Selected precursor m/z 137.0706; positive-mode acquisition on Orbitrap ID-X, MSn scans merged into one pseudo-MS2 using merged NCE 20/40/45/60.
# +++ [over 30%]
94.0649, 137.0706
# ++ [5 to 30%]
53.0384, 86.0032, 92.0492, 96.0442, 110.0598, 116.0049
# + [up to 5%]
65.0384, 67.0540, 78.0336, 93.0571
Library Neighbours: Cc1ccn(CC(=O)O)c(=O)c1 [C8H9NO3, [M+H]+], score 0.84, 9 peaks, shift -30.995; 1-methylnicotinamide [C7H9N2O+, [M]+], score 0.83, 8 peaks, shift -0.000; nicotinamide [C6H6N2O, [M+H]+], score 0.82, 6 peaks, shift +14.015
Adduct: [M+H]+
Neutral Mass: 136.0637
Formula: C7H8N2O
Fragments: 94.0649 C6H8N+; 93.0571 C6H7N+; 92.0492 C6H6N+; 86.0032 C6N+; 78.0336 C5H4N+
Groups: amide; pyridine
Name: 6-Methylnicotinamide
Smiles: Cc1ccc(C(N)=O)cn1
